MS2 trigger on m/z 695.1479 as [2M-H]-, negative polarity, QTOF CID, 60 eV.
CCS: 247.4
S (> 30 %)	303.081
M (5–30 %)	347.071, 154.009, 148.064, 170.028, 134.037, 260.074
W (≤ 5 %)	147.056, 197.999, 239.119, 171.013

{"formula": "C16H16N2O5S", "fragments": "347.071 C16H15N2O5S-, 170.028 C7H8NO2S-, 147.056 C8H7N2O-", "smiles": "O=S(=O)(c1ccc(C(=O)O)c(C)c1)N(C)c1ccc(C(N)=O)cc1"}
